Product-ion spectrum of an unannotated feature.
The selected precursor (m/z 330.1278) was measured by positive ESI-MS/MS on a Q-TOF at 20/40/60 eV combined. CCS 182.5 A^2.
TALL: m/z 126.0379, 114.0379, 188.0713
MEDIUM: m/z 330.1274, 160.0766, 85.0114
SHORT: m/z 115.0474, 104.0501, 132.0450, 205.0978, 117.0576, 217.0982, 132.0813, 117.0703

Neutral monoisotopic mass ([M+H]+): 330.1278 - 1.0073 = 329.1205 Da
Mass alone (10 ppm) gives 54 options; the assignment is C17H19N3O2S, error +2.2 ppm, RDBE 10.
Fragment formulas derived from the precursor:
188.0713 C11H10NO2+, loss of C6H10N2S
160.0766 C10H10NO+, loss of C7H10N2OS
126.0379 C6H8NS+, loss of C11H12N2O2
114.0379 C5H8NS+, loss of C12H12N2O2
Fragment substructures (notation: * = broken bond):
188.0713 *C(=O)c1cccc(N2CCCC2=O)c1
160.0766 *c1cccc(N2CCCC2=O)c1
126.0379 *Cc1sc(C)nc1C
114.0379 *c1sc(C)nc1C
In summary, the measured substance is Cc1nc(C)c(CNC(=O)c2cccc(N3CCCC3=O)c2)s1, of composition C17H19N3O2S.
